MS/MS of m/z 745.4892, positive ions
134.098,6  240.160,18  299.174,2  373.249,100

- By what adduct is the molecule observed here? [2M+H]+
- Which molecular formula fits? C22H32N2O3
- Note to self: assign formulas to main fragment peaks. 373.249 C22H33N2O3+; 240.160 C13H22NO3+; 134.098 C9H12N+
- Proposed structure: CCc1ccccc1N1CC(C(=O)N2CCC(OCC(C)C)CC2)CC1=O
- Which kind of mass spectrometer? Bruker timsTOF Pro 2
- Collision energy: 40 eV
- CCS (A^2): 287.0
